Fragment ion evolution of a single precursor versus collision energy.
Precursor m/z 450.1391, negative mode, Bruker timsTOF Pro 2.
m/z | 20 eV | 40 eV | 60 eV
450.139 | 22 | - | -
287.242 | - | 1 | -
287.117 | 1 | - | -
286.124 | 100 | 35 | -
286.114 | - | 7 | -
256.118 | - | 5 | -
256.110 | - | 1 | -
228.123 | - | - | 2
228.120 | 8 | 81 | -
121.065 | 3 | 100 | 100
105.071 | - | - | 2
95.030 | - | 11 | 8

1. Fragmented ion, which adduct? [M+HCOO]-
2. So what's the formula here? C21H24FNO4S
3. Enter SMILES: Cc1cccc(OCC(=O)N(Cc2ccc(F)cc2)C2CCS(=O)(=O)C2)c1C
